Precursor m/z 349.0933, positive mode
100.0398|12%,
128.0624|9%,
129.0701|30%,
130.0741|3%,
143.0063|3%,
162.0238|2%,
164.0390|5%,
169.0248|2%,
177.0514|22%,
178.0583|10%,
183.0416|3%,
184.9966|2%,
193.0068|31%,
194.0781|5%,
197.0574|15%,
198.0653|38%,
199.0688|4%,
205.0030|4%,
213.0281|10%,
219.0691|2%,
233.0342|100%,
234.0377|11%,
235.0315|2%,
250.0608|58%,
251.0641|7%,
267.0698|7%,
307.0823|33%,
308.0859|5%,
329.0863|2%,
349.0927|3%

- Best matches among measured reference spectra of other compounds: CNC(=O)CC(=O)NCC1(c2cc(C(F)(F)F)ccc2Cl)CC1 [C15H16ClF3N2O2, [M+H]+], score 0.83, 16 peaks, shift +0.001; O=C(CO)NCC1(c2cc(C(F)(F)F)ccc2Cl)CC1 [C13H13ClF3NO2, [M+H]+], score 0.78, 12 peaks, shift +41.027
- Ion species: [M+H]+
- Candidate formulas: C10H22ClFN4O2S2 (+1.0 ppm), C15H16ClF3N2O2 (+2.3 ppm), C10H14ClF5N6 (-8.2 ppm); 108 CHNOPSFCl formulas within 10 ppm
- Proposed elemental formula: C15H16ClF3N2O2
- Determine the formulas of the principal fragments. 307.0823 C13H15ClF3N2O+; 250.0608 C11H12ClF3N+; 233.0342 C11H9ClF3+; 198.0653 C11H9F3+; 197.0574 C11H8F3+; 177.0514 C11H7F2+; 129.0701 C10H9+; 100.0398 C4H6NO2+
- Report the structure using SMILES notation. CC(=O)NCC(=O)NCC1(c2cc(C(F)(F)F)ccc2Cl)CC1
- Title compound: N-({1-[2-chloro-5-(trifluoromethyl)phenyl]cyclopropyl}methyl)-2-acetamidoacetamide
- Instrument: Bruker timsTOF Pro 2
- Energy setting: stepped 20/40/60 eV
- Collision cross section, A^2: 172.3
